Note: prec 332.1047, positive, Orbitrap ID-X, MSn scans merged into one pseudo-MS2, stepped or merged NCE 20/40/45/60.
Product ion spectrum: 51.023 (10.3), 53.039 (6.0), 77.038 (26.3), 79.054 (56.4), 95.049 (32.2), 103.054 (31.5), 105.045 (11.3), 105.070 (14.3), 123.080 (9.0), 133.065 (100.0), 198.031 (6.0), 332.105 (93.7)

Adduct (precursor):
[M+H]+
Q: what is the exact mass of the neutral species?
331.0975
Report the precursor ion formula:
C18H19ClNO3+
Note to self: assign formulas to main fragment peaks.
198.031 C9H9ClNO2+; 133.065 C9H9O+; 123.080 C8H11O+; 105.070 C8H9+; 103.054 C8H7+; 79.054 C6H7+; 77.038 C6H5+
Interpret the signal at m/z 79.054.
C6H7+
Fragment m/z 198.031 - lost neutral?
C9H10O
Anything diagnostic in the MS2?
77.038 = phenyl
Molecular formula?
C18H18ClNO3
Equivalents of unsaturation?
10
What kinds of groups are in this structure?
amide; benzene ring; aryl chloride
What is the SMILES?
CCc1ccc(C(=O)Nc2cc3c(cc2Cl)OCCCO3)cc1
